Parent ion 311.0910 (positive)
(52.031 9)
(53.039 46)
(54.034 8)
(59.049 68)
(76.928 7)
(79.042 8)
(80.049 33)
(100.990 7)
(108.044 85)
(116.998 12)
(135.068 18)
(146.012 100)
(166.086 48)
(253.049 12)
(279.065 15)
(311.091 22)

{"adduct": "[M+H]+", "formula": "C13H15ClN4O3", "groups": "methoxy; pyridine; aryl chloride", "smiles": "COCCOc1ccc(CNc2cn[nH]c(=O)c2Cl)cn1", "instrument": "Orbitrap ID-X, MSn scans merged into one pseudo-MS2", "collision_energy": "stepped or merged NCE 20/30/40/60"}
